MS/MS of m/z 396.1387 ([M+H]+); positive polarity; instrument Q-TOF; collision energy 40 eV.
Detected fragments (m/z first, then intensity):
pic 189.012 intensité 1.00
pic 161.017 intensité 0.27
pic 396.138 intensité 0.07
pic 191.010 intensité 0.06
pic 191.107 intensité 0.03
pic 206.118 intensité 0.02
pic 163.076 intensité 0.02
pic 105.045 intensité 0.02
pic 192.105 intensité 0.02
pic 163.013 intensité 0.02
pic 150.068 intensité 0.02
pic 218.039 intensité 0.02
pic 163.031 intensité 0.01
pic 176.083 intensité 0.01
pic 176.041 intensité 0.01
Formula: C21H21N3O3S
Smiles: COc1cc(OC)cc(C2CCN(C(=O)c3cnc(-c4ccccn4)s3)C2)c1
